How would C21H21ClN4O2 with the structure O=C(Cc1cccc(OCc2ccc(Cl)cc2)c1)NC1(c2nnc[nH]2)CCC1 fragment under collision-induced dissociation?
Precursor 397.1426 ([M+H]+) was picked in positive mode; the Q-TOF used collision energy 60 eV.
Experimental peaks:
dominant (above 30% of base peak) | 125.0159 [C7H6Cl+]	122.0721 [C6H8N3+]
intermediate (5-30%) | 107.0483 [C7H7O+]	95.0614	78.0347 [C5H4N+]
minor (below 5%) | 120.0560 [C6H6N3+]	110.0718 [C5H8N3+]	89.0394 [C7H5+]	82.0403 [C3H4N3+]
CCS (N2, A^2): 186.7
